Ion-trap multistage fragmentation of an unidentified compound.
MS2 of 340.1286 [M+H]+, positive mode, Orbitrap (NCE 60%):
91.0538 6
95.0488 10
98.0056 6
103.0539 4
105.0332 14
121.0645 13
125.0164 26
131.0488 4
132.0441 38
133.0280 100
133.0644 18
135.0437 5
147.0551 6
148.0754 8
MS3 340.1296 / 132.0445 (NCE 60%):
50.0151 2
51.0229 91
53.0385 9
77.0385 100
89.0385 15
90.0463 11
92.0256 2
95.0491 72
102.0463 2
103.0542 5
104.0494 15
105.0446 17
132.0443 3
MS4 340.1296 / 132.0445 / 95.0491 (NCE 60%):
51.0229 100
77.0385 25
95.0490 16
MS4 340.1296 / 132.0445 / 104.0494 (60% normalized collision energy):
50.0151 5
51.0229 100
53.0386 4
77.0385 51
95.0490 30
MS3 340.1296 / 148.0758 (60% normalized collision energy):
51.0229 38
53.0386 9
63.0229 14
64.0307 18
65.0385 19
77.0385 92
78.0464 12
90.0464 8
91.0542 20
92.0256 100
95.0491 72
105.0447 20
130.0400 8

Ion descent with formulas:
C18H18N3O4+, minus C10H12N2O3 gives C8H6NO+, minus CO gives C7H6N+
C18H18N3O4+, minus C9H8N2O3 gives C9H10NO+
1. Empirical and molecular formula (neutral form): C18H17N3O4
2. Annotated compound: )(E)-)1-(4-methoxyphenyl)-2-(3-oxo-1H-2-benzofuran-1-yl)ethylidene(amino(urea
3. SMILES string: COc1ccc(C(CC2OC(=O)c3ccccc32)=NNC(N)=O)cc1
